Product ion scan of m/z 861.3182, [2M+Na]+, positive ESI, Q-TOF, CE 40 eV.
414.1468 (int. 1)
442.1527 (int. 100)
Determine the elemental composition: C19H25N5O4S
